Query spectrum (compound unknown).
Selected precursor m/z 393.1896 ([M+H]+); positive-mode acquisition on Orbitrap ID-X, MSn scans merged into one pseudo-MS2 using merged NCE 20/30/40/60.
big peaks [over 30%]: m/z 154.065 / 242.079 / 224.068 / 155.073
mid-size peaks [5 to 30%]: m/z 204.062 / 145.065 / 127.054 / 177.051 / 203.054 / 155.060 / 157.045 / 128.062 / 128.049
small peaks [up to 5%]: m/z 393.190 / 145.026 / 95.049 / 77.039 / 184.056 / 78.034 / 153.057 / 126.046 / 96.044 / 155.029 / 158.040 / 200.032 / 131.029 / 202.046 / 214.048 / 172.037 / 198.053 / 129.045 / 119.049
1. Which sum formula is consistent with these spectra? C20H23F3N4O
2. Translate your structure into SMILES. O=C(c1ccc(C(F)(F)F)cc1N1CCCC1)N1CCC(c2cn[nH]c2)CC1
